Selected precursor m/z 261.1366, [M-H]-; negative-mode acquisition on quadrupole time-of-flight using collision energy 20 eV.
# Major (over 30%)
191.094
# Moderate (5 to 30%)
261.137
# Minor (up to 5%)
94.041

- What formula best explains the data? C13H18N4O2
- Precursor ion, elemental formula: C13H17N4O2-
- Annotate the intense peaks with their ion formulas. 191.094 C9H11N4O-, 94.041 C4H4N3-
- Propose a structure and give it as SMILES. CCCC(=O)N1CCCC1C(=O)Nc1cnccn1
- Library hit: 1-butanoyl-N-(pyrazin-2-yl)pyrrolidine-2-carboxamide
